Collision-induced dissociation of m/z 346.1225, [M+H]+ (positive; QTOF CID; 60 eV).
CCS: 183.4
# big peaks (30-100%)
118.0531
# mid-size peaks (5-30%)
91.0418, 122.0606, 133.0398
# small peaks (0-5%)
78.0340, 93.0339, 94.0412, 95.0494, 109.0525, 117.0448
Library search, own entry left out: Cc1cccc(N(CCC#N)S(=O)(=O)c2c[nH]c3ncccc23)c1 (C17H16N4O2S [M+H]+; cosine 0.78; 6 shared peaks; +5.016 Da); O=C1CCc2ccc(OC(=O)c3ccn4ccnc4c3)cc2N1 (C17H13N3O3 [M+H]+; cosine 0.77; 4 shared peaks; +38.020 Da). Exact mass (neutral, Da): 345.1147. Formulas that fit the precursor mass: C17H19N3O3S (+1.5 ppm), C13H23F3NO2PS (+3.8 ppm), C18H12FN7 (+4.1 ppm), C14H17F2N3O5 (+4.6 ppm), C17H16FN3O4 (+7.9 ppm); 73 CHNOPSFCl formulas within 10 ppm. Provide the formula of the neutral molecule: C17H19N3O3S. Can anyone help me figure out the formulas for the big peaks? 122.0606 C7H8NO+, 118.0531 C7H6N2+, 117.0448 C7H5N2+, 109.0525 C6H7NO+, 91.0418 C6H5N+. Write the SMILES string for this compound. CC(C)CN(c1cccc(O)c1)S(=O)(=O)c1c[nH]c2ncccc12. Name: N-(3-hydroxyphenyl)-N-(2-methylpropyl)-1H-pyrrolo[2,3-b]pyridine-3-sulfonamide.
